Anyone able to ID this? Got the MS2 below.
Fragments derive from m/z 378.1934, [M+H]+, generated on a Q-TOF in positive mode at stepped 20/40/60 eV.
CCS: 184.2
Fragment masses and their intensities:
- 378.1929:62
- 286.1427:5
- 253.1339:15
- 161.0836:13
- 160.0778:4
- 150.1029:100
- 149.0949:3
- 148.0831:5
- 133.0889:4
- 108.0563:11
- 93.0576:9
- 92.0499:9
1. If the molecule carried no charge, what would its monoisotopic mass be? 377.1852
2. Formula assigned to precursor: C21H24N5O2+
3. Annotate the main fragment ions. 286.1427 C15H18N4O2+, 253.1339 C16H17N2O+, 161.0836 C8H9N4+, 150.1029 C8H12N3+, 133.0889 C9H11N+, 108.0563 C5H6N3+, 93.0576 C6H7N+, 92.0499 C6H6N+
4. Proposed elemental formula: C21H23N5O2
5. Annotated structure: Cn1cc(N2CCCC(Nc3cccc(OCc4cccnc4)c3)C2=O)cn1
